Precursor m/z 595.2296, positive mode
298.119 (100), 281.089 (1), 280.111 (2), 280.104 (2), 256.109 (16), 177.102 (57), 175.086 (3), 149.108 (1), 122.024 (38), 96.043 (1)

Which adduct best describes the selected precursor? [2M+H]+. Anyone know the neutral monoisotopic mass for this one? 297.1113. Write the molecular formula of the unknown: C16H15N3O3. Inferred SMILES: O=C(Nc1ccc(N2CCCC2=O)cc1)c1ccc(O)nc1. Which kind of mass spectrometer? Bruker timsTOF Pro 2. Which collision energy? 60 eV. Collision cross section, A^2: 228.1.
